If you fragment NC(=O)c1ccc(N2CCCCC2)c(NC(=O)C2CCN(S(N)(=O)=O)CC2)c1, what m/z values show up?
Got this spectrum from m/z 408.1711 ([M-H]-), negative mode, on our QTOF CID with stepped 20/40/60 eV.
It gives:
123.093, 5 / 150.103, 8 / 150.107, 4 / 166.018, 9 /
193.111, 5 / 218.130, 7 / 329.199, 100 / 408.171, 31
